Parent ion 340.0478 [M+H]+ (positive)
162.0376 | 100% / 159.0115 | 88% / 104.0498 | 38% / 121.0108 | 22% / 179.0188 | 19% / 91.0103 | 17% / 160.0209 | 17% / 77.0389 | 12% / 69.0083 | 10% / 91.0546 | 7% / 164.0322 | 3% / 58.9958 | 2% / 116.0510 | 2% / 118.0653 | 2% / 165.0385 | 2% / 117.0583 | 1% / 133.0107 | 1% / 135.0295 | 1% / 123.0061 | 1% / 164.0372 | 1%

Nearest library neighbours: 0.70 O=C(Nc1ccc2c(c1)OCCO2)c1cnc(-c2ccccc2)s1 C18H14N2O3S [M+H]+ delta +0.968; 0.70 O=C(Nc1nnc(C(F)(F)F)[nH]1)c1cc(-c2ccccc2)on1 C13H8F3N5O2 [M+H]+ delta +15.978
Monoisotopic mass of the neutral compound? 339.0402
Proposed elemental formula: C13H8F3N5OS
Motif-indicating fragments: 77.0389 = phenyl
Any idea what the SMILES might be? O=C(Nc1nnc(C(F)(F)F)[nH]1)c1cnc(-c2ccccc2)s1
Which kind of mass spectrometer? Bruker timsTOF Pro 2
CE: 60 eV
Collision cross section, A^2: 172.8
